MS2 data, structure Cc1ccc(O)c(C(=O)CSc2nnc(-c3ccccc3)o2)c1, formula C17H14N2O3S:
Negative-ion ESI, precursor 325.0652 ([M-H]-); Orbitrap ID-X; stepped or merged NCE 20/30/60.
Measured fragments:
Large [>30%]: 57.9751,177.0119 | Medium [5-30%]: 46.9955,145.0399,277.0540 | Small [<5%]: 66.0343
